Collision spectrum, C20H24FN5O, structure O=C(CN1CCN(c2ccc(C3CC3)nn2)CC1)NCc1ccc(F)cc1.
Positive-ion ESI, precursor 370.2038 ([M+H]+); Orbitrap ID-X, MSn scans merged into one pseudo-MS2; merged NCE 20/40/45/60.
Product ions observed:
[[44.0494 0.057] C2H6N+ | [80.0493 0.040] C5H6N+ | [82.0650 0.069] C5H8N+ | [83.0290 0.027] | [108.0681 0.031] | [109.0446 0.178] C7H6F+ | [117.0447 0.029] C7H5N2+ | [119.0602 0.045] C7H7N2+ | [121.0759 0.038] C7H9N2+ | [133.0759 0.032] C8H9N2+ | [134.0837 0.022] | [135.0916 0.046] C8H11N2+ | [136.0868 0.075] C7H10N3+ | [148.0868 0.020] C8H10N3+ | [160.0869 0.106] C9H10N3+ | [162.1026 1.000] C9H12N3+ | [188.1182 0.237] C11H14N3+ | [217.1449 0.062] C12H17N4+ | [370.2031 0.788] C20H25FN5O+]
